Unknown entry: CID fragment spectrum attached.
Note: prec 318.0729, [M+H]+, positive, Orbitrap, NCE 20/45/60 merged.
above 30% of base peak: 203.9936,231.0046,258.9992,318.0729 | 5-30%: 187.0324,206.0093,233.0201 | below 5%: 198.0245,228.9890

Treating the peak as [M+H]+ leaves a neutral of 318.0729 - 1.0073 = 317.0656 Da.
5 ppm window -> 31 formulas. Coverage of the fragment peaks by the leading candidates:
C15H15N3OS2 -0.1 ppm, 100%
C9H14F3N3O4S -0.3 ppm, 100%
C8H17Cl2N5O4 -0.4 ppm, 94%
C11H12FN3O7 -1.0 ppm, 94%
Coverage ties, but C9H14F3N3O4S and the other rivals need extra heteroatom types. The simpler C15H15N3OS2 is right (-0.1 ppm; RDBE 10).
Major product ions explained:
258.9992 C12H7N2OS2+, loss of C3H9N
233.0201 C11H9N2S2+, loss of C4H7NO
231.0046 C11H7N2S2+, loss of C4H9NO
228.9890 C11H5N2S2+, loss of C4H11NO
187.0324 C10H7N2S+, loss of C5H9NOS
Proposed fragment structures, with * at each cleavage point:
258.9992 *C(=O)c1sc2nc(-c3cccs3)ccc2c1N
233.0201 *c1sc2nc(-c3cccs3)ccc2c1N
231.0046 *c1sc2nc(-c3cccs3)ccc2c1N
228.9890 *c1sc2nc(-c3cccs3)ccc2c1N
Candidate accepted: CC(C)NC(=O)c1sc2nc(-c3cccs3)ccc2c1N, C15H15N3OS2.
